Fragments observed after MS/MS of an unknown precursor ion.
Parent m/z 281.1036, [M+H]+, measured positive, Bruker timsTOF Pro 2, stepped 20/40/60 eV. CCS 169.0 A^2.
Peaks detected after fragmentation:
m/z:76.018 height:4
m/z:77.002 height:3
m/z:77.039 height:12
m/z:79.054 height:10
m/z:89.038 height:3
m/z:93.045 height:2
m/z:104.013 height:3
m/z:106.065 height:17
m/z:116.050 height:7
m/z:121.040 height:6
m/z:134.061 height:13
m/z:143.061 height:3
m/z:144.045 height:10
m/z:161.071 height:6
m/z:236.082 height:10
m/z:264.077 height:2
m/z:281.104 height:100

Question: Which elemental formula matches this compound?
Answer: C15H12N4O2
Question: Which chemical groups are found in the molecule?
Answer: amide, benzene ring, pyridine, pyrimidine
Question: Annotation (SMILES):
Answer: Cc1cccc2c(Oc3cncc(C(N)=O)c3)ncnc12
Question: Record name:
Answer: 5-[(8-methylquinazolin-4-yl)oxy]pyridine-3-carboxamide
